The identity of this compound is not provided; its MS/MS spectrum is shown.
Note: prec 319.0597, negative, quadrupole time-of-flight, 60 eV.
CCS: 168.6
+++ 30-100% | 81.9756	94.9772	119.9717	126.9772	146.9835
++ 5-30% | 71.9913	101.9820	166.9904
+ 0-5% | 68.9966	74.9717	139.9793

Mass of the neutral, [M-H]- basis: 319.0597 + 1.0073 = 320.0670 Da
Candidates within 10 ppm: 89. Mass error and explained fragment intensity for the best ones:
C10H11F3N6OS +0.8 ppm, 100%
C12H15ClF2N4S -1.3 ppm, 93%
C9H13ClF4N4O2 +2.1 ppm, 89%
C7H12F4N6O2S -2.8 ppm, 100%
Candidates C10H11F3N6OS and C7H12F4N6O2S explain the spectrum equally; C10H11F3N6OS is correct (+0.8 ppm, RDBE 7).
Breaking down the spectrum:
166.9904 C4H2F3N2S-, loss of C6H8N4O
146.9835 C4HF2N2S-, loss of C6H9FN4O
126.9772 C4FN2S-, loss of C6H10F2N4O
81.9756 C3NS-, loss of C7H10F3N5O
Explained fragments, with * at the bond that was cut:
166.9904 *Nc1nc(C(F)(F)F)cs1
81.9756 *c1csc(*)n1
We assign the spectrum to 3-[(4,5-dimethyl-4H-1,2,4-triazol-3-yl)methyl]-1-[4-(trifluoromethyl)-1,3-thiazol-2-yl]urea, formula C10H11F3N6OS, SMILES Cc1nnc(CNC(=O)Nc2nc(C(F)(F)F)cs2)n1C.
